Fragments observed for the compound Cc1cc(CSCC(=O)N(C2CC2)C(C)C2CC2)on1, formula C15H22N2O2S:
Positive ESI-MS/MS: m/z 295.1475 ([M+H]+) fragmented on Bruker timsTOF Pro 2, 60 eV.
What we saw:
mz,intensity
96.045,100
68.049,36
82.065,25
126.129,21
85.011,21
69.070,12
84.044,12
102.001,10
100.022,10
96.081,10
84.081,10
98.060,10
128.017,8
70.065,7
80.050,6
Collision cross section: 162.2
